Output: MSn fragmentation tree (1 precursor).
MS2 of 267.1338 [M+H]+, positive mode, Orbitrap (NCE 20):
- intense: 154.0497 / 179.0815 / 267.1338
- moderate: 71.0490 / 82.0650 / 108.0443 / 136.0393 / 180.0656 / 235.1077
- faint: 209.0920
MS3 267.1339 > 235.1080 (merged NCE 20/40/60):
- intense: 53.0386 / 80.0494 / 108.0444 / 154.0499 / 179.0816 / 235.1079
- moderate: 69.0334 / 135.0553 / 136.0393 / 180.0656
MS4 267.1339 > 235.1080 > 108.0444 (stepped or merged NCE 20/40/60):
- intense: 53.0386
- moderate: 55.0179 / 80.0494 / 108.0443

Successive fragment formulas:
C13H19N2O4+ -(CH4O)-> C12H15N2O3+ -(C6H9NO2)-> C6H6NO+
formula	C13H18N2O4
smiles	COCC1CN(C(=O)c2ncoc2C2CC2)CCO1
